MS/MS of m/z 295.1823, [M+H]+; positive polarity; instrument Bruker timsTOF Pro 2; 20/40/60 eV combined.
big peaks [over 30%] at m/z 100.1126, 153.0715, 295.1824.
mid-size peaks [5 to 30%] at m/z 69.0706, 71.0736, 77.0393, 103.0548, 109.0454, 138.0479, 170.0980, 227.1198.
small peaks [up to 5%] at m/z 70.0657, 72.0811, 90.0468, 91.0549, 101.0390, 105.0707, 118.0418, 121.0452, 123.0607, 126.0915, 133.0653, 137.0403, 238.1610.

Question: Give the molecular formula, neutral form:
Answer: C16H23FN2O2
Question: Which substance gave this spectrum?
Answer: 3-(1-cyclopropylethyl)-1-[2-(4-fluoro-3-methoxyphenyl)ethyl]-3-methylurea
Question: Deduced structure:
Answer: COc1cc(CCNC(=O)N(C)C(C)C2CC2)ccc1F
